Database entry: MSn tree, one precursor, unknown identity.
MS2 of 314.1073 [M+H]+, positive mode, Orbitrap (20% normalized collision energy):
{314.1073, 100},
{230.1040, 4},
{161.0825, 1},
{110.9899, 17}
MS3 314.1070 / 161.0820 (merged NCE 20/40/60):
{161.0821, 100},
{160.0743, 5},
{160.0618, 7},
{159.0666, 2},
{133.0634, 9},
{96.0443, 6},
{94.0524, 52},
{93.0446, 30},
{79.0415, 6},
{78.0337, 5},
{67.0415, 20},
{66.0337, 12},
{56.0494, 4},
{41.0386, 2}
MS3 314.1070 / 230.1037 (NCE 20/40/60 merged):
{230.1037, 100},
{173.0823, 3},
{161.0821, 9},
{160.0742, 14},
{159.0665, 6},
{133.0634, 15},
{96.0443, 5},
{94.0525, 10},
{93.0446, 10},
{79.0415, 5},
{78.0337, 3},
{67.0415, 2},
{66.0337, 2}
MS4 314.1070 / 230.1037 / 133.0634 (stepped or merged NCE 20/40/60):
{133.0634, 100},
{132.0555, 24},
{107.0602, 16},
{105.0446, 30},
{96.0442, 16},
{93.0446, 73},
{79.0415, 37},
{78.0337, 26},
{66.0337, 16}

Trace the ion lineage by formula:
C15H16N5OS+, minus C7H7NOS gives C8H9N4+
C15H16N5OS+, minus C4H4S gives C11H12N5O+
What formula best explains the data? C15H15N5OS. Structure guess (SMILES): O=C(c1cccs1)N1CCN(c2nnc3ccccn23)CC1. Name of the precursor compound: 1-(THIOPHENE-2-CARBONYL)-4-{[1,2,4]TRIAZOLO[4,3-A]PYRIDIN-3-YL}PIPERAZINE.
